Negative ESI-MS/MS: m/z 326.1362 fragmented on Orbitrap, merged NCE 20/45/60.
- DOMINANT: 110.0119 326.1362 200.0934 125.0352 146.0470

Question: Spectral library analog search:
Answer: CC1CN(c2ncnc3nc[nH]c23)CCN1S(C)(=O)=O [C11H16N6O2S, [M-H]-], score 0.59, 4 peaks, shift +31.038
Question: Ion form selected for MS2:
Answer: [M-H]-
Question: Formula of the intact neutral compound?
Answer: C15H17N7O2
Question: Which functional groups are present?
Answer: methoxy; piperidine; imidazole; pyrimidine
Question: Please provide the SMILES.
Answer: COc1cnc(OC2CCN(c3ncnc4nc[nH]c34)CC2)nc1
